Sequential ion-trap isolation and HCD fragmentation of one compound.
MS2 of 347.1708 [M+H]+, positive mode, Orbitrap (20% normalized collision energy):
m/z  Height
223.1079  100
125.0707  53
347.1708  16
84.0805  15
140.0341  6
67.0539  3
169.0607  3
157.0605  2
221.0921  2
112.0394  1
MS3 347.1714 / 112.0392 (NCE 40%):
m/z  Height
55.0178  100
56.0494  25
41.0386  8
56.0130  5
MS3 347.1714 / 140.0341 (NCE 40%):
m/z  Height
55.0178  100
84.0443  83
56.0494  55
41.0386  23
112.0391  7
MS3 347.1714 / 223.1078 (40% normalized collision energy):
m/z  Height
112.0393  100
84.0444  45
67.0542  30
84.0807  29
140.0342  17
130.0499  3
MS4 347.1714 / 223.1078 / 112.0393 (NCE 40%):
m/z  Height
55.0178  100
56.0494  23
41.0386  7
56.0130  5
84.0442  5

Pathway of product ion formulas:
C17H23N4O4+, minus C12H17N3O2 gives C5H6NO2+
C17H23N4O4+, minus C11H17N3O gives C6H6NO3+
C17H23N4O4+, minus C6H8N2O gives C11H15N2O3+, minus C6H9NO gives C5H6NO2+
{"formula": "C17H22N4O4", "smiles": "CCc1cnc(OC2CCN(C(=O)CN3C(=O)CCC3=O)CC2)nc1"}
